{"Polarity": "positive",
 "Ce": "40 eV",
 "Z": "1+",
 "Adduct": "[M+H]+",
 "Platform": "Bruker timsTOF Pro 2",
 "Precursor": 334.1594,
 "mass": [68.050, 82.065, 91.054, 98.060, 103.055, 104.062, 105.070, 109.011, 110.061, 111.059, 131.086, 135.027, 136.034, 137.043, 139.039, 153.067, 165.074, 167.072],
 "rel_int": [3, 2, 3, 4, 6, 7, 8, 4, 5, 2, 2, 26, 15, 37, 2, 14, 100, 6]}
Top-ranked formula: C17H23N3O2S
Canonical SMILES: C(=O)(NCc1c(C)noc1C)NC(C)c1ccc(SCC)cc1
Compound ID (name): 3-[(3,5-dimethyl-1,2-oxazol-4-yl)methyl]-1-{1-[4-(ethylsulfanyl)phenyl]ethyl}urea
